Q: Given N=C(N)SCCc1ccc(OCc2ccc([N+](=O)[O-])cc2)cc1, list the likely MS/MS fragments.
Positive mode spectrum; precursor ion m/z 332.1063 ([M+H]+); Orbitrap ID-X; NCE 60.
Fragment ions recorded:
picco 78.046: 1000 <C6H6+>
picco 104.062: 30 <C8H8+>
picco 106.041: 615
picco 107.049: 91 <C7H7O+>
picco 120.057: 41 <C8H8O+>
picco 136.039: 237 <C7H6NO2+>
picco 167.086: 35 <C13H11+>
